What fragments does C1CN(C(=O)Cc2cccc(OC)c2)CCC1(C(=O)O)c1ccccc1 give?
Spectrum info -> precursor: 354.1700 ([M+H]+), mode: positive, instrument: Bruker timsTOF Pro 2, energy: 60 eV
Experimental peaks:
high (>30%) at m/z 121.0652 91.0546.
mid (5-30%) at m/z 77.0388 78.0466 106.0417 131.0859.
